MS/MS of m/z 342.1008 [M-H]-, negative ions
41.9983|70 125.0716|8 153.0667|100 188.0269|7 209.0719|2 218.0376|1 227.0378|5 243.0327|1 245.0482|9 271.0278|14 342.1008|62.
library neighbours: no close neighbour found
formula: C18H18ClN3O2
fragments: 271.0278 C14H8ClN2O2-, 245.0482 C13H10ClN2O-, 227.0378 C13H8ClN2-, 188.0269 C11H7ClN-, 153.0667 C7H9N2O2-, 125.0716 C6H9N2O-, 41.9983 CNO-
diagnostic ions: 41.9983 = cyanate
groups: amide; benzene ring; pyridine; aryl chloride
smiles: c1cc(-c2cncc(C(=O)NCC(=O)NCC3CC3)c2)ccc1Cl
instrument: Orbitrap ID-X, MSn scans merged into one pseudo-MS2
collision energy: NCE 20/30/40/60 merged
